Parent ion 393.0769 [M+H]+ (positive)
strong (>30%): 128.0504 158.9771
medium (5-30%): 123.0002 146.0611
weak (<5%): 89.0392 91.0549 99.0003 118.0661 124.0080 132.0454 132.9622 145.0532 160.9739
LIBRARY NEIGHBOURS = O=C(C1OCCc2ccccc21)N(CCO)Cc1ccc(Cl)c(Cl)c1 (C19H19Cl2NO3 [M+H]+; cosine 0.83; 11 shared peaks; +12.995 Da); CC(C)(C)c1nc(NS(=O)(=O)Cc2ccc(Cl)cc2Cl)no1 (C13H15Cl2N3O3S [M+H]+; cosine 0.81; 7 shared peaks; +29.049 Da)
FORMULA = C19H18Cl2N2O3
FRAGMENTS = 158.9771 C7H5Cl2+; 146.0611 C9H8NO+; 128.0504 C9H6N+
SMILES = O=C1Nc2ccccc2C1CC(=O)N(CCO)Cc1ccc(Cl)c(Cl)c1
INSTRUMENT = Bruker timsTOF Pro 2
COLLISION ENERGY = 60 eV
CCS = 192.5
